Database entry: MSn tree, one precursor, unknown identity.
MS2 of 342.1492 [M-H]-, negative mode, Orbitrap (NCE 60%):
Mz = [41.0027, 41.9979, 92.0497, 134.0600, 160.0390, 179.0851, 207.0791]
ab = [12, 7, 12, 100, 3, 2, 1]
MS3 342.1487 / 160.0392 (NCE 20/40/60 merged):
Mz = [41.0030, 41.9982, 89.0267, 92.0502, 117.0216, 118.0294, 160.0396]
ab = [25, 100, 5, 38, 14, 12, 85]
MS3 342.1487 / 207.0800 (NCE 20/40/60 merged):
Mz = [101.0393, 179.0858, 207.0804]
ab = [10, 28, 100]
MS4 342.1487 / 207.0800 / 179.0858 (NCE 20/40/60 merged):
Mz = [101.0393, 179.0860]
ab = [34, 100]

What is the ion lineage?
C23H20NO2-, minus C14H14 gives C9H6NO2-
C23H20NO2-, minus C8H9NO gives C15H11O-, minus CO gives C14H11-
{"formula": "C23H21NO2", "smiles": "CC(=O)c1cccc(NC(=O)c2ccccc2CCc2ccccc2)c1"}
